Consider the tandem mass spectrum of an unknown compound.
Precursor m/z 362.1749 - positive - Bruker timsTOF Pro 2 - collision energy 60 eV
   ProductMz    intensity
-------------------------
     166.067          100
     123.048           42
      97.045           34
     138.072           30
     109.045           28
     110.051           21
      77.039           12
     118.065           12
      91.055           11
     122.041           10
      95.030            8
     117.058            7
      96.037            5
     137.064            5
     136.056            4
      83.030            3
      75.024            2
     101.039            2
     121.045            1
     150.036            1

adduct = [M+H]+
neutral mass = 361.1663
precursor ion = C16H21FN7O2+
fragments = 166.067 C9H9FNO+; 138.072 C8H9FN+; 123.048 C7H6FN+; 109.045 C7H6F+; 97.045 C6H6F+
diagnostic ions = 109.045 = fluorobenzyl, 77.039 = phenyl
formula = C16H20FN7O2
rdbe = 10
groups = amide; aniline nitrogen; benzene ring; piperazine; aryl fluoride
smiles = CN(C)c1ccc(C(=O)N2CCN(C(=O)Cn3cnnn3)CC2)c(F)c1
name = 1-{4-[4-(dimethylamino)-2-fluorobenzoyl]piperazin-1-yl}-2-(1H-1,2,3,4-tetrazol-1-yl)ethan-1-one
